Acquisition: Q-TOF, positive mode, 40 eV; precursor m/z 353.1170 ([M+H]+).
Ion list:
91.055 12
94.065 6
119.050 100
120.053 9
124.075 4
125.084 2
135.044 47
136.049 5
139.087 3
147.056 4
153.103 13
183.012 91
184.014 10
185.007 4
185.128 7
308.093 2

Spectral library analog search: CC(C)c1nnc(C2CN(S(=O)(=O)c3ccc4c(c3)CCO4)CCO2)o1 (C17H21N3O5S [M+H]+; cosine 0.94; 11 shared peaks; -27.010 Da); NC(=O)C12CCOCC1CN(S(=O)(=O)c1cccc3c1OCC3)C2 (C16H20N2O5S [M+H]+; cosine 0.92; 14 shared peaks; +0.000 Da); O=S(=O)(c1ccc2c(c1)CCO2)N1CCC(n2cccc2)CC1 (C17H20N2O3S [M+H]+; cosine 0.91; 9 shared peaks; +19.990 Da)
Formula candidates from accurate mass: C16H20N2O5S (+1.2 ppm), C9H18ClFN10S (-3.4 ppm), C11H24Cl2F2N4S (+8.6 ppm), C13H21ClF4O4 (+9.3 ppm); 106 CHNOPSFCl formulas within 10 ppm
Chemical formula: C16H20N2O5S
Fragmentation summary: 183.012 C8H7O3S+; 153.103 C8H13N2O+; 139.087 C7H11N2O+; 135.044 C8H7O2+; 124.075 C7H10NO+; 119.050 C8H7O+; 94.065 C6H8N+; 91.055 C7H7+
Which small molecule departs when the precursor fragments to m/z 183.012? C8H14N2O2
Structure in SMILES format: NC(=O)C12CCOCC1CN(S(=O)(=O)c1ccc3c(c1)CCO3)C2
